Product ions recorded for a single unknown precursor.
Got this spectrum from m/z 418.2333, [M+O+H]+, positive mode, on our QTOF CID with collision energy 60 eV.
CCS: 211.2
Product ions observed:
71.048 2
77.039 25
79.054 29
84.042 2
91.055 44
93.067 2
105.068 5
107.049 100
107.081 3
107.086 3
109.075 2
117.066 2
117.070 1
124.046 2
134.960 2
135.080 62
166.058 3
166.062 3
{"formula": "C22H31N3O4", "groups": "tertiary amine, benzene ring, piperidine", "smiles": "C1COC(c2noc(C3(OCC)CCN(Cc4cccc(OCC)c4)CC3)n2)C1", "name": "4-ethoxy-1-[(3-ethoxyphenyl)methyl]-4-{3-[(2R)-oxolan-2-yl]-1,2,4-oxadiazol-5-yl}piperidine"}
